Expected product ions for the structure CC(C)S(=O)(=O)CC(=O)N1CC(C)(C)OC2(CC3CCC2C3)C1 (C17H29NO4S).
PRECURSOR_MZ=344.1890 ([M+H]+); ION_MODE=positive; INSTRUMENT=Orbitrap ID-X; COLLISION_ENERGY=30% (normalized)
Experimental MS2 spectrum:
> [72.0807, 77]
> [79.0541, 669]
> [81.0698, 27]
> [95.0854, 31]
> [96.0806, 43]
> [105.0698, 41]
> [107.0854, 1000]
> [114.0912, 140]
> [119.0854, 35]
> [133.1012, 45]
> [161.1324, 197]
> [178.1590, 397]
> [196.1694, 27]
> [204.1386, 29]
> [219.1618, 155]
> [220.1003, 408]
> [220.1696, 111]
> [238.1802, 25]
> [326.1782, 835]
> [344.1884, 174]
